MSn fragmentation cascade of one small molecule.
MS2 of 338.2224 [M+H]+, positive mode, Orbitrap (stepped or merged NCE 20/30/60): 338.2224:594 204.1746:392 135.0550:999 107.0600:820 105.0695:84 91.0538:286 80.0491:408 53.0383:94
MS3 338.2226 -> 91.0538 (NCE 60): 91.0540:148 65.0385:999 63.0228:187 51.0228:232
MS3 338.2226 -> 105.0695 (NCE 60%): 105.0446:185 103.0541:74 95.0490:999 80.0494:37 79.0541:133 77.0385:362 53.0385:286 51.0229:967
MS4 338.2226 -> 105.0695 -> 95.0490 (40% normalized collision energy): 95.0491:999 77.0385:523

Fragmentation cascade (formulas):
C21H28N3O+ -(C14H21N3O)-> C7H7+
C21H28N3O+ -(C13H19N3O)-> C8H9+
Formula	C21H27N3O
Smiles	O=C(NCC1(Cc2ccccc2)CCCCC1)C1CC1c1c[nH]cn1
